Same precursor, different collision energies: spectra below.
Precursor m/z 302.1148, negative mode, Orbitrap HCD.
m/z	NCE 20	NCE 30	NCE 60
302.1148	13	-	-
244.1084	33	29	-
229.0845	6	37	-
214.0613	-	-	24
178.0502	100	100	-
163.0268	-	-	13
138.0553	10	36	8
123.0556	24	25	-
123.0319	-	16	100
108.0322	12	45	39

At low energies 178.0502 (C9H8NO3-) dominates the spectrum; 123.0319 (C6H5NO2-) does so at high energies.
{"adduct": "[M-H]-", "formula": "C15H17N3O4", "smiles": "COc1ccc(NC(=O)Cn2cc(OC)c(=O)cc2C)cn1"}
